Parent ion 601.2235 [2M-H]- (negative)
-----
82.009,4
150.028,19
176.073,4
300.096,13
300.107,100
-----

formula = C12H14F3N5O
name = N-[3-(trifluoromethyl)-1H-pyrazol-5-yl]-2-(1,3,5-trimethyl-1H-pyrazol-4-yl)acetamide
smiles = Cc1nn(C)c(C)c1CC(=O)Nc1cc(C(F)(F)F)n[nH]1
instrument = Bruker timsTOF Pro 2
collision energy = 40 eV
ccs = 238.1
